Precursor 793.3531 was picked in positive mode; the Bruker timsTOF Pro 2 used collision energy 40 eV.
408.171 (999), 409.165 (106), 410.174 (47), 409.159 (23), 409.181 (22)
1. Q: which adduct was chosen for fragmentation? [2M+Na]+
2. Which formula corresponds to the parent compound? C21H24FN3O3
